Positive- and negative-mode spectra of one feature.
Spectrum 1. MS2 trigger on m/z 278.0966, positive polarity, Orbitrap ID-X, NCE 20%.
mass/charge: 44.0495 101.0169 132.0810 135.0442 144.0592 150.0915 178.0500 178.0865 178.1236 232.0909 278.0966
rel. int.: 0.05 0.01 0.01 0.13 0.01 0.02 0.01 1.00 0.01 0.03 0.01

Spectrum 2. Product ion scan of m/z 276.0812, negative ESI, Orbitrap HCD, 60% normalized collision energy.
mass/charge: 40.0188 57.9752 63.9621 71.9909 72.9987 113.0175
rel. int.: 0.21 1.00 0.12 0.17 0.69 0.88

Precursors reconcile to 277.0893 from 278.0966 as [M+H]+, 277.0885 from 276.0812 as [M-H]-.
Chemical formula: C13H15N3O2S. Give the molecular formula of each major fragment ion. from the [M-H]- precursor, 113.0175 C4H5N2S-; 40.0188 C2H2N-. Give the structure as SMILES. Cc1nnc(CN(C)C(C(=O)O)c2ccccc2)s1.
